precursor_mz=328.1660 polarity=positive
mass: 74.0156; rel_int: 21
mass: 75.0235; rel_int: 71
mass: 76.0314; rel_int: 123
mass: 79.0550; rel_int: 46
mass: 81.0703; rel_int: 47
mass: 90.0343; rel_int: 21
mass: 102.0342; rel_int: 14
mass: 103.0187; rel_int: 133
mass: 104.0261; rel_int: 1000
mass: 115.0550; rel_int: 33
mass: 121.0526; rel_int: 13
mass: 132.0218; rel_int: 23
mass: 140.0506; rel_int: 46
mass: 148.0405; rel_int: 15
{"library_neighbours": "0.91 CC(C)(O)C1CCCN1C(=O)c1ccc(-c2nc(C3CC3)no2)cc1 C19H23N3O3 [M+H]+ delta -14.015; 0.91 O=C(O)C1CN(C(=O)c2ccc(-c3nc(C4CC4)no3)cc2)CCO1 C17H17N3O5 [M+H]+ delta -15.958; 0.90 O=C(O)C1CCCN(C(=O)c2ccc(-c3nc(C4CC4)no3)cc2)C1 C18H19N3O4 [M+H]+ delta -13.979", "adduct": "[M+H]+", "candidate_formulas": "C18H21N3O3 (+1.3 ppm), C13H22ClN7O (+3.9 ppm), C13H27FNO5P (-7.2 ppm); 36 CHNOPSFCl formulas within 10 ppm", "formula": "C18H21N3O3", "fragments": "103.0187 C7H3O+; 81.0703 C6H9+; 79.0550 C6H7+; 76.0314 C6H4+; 75.0235 C6H3+", "name": "4-(3-cyclopropyl-1,2,4-oxadiazol-5-yl)-N-{[1-(hydroxymethyl)cyclobutyl]methyl}benzamide", "smiles": "c1(C2CC2)noc(-c2ccc(C(=O)NCC3(CO)CCC3)cc2)n1", "instrument": "Bruker timsTOF Pro 2", "collision_energy": "60 eV", "ccs": "189.8"}
